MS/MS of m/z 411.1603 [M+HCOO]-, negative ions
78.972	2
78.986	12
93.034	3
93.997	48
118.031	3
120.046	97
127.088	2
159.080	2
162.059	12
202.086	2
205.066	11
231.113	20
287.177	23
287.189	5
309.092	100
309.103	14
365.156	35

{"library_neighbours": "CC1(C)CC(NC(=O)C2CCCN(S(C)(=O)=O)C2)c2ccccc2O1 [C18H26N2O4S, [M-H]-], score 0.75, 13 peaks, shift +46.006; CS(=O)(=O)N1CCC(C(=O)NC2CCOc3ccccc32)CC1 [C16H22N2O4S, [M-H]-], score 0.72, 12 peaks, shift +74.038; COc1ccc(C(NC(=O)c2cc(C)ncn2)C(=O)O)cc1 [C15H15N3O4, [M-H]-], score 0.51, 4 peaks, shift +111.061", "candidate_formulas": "C11H23F5N6S (-1.1 ppm), C18H26N2O4S (+2.1 ppm), C11H23FN8O3S (+6.3 ppm), C13H24F2N6O2S (-7.8 ppm); 76 CHNOPSFCl formulas within 10 ppm", "formula": "C18H26N2O4S", "fragments": "309.092 C14H17N2O4S-; 120.046 C7H6NO-; 93.997 CH4NO2S-", "groups": "amide, sulfonamide, benzene ring, piperidine", "smiles": "N(C(=O)C1CCN(S(C)(=O)=O)CC1)C1CC(C)(C)Oc2ccccc21", "instrument": "Bruker timsTOF Pro 2", "collision_energy": "40 eV", "ccs": "202.1"}
